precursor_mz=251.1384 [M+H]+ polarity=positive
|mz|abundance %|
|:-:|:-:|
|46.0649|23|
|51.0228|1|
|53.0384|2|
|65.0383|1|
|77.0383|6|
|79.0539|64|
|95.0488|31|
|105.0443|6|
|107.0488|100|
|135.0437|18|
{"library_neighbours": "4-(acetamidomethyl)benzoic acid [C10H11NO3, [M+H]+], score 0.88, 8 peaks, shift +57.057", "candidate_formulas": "C8H19ClN6O (+0.9 ppm), C13H18N2O3 (-2.5 ppm), C13H21ClF2 (+4.6 ppm); 5 CHNOPSFCl formulas within 5 ppm", "formula": "C13H18N2O3", "precursor_ion": "C13H19N2O3+", "smiles": "c1(C2CC2)occc1C(=O)NC(C)C(=O)N(C)C", "instrument": "Orbitrap ID-X", "collision_energy": "60% (normalized)"}
